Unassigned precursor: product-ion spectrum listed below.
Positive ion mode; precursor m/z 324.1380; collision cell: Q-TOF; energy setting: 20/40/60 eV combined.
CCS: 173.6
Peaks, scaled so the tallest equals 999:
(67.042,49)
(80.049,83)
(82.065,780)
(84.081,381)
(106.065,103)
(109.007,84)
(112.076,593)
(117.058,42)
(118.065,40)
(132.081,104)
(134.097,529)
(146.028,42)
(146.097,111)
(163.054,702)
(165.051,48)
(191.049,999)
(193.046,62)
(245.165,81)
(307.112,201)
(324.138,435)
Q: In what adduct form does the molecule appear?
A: [M+H]+
Q: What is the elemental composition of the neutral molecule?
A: C15H21N3O3S
Q: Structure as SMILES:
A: CC1Cc2ccccc2N1C(=O)C1CCN(S(N)(=O)=O)CC1
